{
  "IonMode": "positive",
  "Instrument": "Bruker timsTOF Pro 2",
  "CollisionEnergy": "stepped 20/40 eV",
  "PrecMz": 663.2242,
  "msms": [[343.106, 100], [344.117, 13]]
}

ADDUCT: [2M+Na]+
FORMULA: C16H17FN2O4
